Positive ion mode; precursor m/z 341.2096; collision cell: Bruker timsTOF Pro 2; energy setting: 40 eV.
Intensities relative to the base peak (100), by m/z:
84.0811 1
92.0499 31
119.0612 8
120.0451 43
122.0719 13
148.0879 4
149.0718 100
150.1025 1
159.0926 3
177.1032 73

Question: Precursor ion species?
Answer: [M+H]+
Question: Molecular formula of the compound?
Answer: C18H24N6O
Question: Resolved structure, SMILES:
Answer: Cc1cccc(C(=O)NCCCN2CCN(c3ncccn3)CC2)n1
